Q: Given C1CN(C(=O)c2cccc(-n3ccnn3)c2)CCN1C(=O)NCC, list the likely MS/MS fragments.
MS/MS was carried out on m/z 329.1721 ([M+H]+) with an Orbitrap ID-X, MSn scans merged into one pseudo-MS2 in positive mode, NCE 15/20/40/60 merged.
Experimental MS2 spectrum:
big peaks: [75.023 89.038 116.049 124.039 144.044 251.175 258.135]
mid-size peaks: [134.060]
